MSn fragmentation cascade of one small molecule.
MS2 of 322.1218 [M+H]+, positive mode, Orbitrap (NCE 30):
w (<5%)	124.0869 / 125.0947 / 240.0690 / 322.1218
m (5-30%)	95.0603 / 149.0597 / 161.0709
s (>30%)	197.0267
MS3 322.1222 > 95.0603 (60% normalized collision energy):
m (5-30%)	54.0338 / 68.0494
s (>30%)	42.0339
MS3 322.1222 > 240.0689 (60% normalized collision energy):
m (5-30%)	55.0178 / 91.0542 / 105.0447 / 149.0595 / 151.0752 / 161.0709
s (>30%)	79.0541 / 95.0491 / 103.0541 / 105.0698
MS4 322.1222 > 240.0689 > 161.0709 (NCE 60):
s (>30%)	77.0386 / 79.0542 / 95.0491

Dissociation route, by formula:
C15H20N3O3S+ -(C10H13NO3S)-> C5H7N2+
C15H20N3O3S+ -(C4H6N2)-> C11H14NO3S+
Formula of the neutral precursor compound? C15H19N3O3S. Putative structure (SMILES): O=S(=O)(c1ccc2c(c1)CC(C)O2)N(C)Cc1cnn(C)c1.
